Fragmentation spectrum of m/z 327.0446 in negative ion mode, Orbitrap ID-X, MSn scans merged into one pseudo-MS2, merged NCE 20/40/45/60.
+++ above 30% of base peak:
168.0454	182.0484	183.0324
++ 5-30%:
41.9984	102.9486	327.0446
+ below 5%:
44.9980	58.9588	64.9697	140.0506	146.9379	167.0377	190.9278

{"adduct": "[M-H]-", "formula": "C16H12N2O4S", "smiles": "O=C1Nc2ccc(S(=O)(=O)NCc3ccco3)c3cccc1c23"}
